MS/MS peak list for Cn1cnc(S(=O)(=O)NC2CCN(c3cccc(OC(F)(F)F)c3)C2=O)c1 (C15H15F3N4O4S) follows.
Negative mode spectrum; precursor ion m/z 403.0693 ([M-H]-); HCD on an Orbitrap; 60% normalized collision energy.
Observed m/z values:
m/z:63.9619 relInt:46 | m/z:64.9697 relInt:3 | m/z:67.0296 relInt:7 | m/z:80.0374 relInt:2 | m/z:81.0453 relInt:47 | m/z:84.9901 relInt:5 | m/z:96.0323 relInt:4 | m/z:109.0402 relInt:2 | m/z:145.0071 relInt:100 | m/z:186.0335 relInt:34
